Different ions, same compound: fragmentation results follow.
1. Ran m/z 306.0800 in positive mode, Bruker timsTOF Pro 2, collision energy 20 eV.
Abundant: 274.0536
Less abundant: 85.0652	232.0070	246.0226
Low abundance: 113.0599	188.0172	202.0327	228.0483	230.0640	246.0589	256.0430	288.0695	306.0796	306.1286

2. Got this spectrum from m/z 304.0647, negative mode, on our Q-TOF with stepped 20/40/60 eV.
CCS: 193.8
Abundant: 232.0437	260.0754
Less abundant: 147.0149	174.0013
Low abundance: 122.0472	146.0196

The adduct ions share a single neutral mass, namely 305.0727 from 306.0800 as [M+H]+, 305.0720 from 304.0647 as [M-H]-.
Question: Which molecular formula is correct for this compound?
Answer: C15H15NO4S
Question: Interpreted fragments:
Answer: from the [M-H]- precursor, 260.0754 C14H14NO2S-; 232.0437 C12H10NO2S-; 174.0013 C9H4NOS-; 147.0149 C8H5NS-
Question: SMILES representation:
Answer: COC1(C(=O)Nc2ccc3sc(C(=O)O)cc3c2)CCC1
